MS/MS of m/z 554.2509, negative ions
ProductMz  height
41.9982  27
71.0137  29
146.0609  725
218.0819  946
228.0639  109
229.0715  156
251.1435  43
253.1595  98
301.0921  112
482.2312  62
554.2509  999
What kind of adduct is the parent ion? [M-H]-
Deduce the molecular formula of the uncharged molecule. C32H36F3NO4
Which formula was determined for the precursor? C32H35F3NO4-
Fragment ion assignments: 482.2312 C29H31F3NO2-; 253.1595 C18H21O-; 251.1435 C18H19O-; 229.0715 C11H10F3NO-; 228.0639 C11H9F3NO-; 218.0819 C12H12NO3-; 146.0609 C9H8NO-
Substructures: carboxylic acid, amide, benzene ring, trifluoromethyl
Structure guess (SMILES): Cc1cc(OC(CCC(F)(F)F)c2ccc(C(=O)NCCC(=O)O)cc2)cc(C)c1-c1ccc(C(C)(C)C)cc1
What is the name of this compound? Adomeglivant
Instrument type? Orbitrap ID-X
Energy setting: stepped or merged NCE 20/45/60
